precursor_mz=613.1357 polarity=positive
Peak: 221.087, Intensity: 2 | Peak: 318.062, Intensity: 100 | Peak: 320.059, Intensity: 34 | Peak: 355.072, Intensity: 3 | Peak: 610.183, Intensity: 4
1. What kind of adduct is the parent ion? [2M+Na]+
2. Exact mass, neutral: 295.0724
3. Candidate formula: C13H14ClN3O3
4. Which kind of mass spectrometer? Bruker timsTOF Pro 2
5. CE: 20/40/60 eV combined
6. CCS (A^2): 229.0
